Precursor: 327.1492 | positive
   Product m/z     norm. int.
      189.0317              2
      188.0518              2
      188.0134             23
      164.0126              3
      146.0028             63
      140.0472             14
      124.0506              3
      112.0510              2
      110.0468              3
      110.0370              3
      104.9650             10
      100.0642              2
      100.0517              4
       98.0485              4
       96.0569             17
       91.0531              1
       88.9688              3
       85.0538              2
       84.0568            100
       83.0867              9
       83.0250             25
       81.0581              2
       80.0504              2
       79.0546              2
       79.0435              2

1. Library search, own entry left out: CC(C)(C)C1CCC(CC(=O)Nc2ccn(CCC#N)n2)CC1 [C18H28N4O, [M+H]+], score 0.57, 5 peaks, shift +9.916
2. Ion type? [M+H]+
3. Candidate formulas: C22H18N2O (0.0 ppm), C14H22N4O3S (+2.0 ppm), C9H17F3N8O2 (-2.2 ppm); 43 CHNOPSFCl formulas within 10 ppm
4. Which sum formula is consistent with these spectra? C14H22N4O3S
5. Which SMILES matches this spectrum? Cc1nnc(S(=O)(=O)CC(=O)NC2CC2)n1C1CCCCC1
6. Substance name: 2-[(4-cyclohexyl-5-methyl-4H-1,2,4-triazol-3-yl)sulfonyl]-N-cyclopropylacetamide
7. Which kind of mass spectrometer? Bruker timsTOF Pro 2
8. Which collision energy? 60 eV
9. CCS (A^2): 175.0
